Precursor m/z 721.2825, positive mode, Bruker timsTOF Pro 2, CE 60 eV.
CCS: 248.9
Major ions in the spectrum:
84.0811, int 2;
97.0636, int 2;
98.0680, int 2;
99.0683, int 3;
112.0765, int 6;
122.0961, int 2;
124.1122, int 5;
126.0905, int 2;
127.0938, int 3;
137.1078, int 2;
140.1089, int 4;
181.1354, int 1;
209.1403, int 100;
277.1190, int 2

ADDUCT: [2M+H]+
FORMULA: C16H20N6O2S
SMILES: CC(c1nc(-c2cccs2)no1)N1CCCC(O)(Cn2ccnn2)C1
NAME: 1-{1-[3-(thiophen-2-yl)-1,2,4-oxadiazol-5-yl]ethyl}-3-[(1H-1,2,3-triazol-1-yl)methyl]piperidin-3-ol
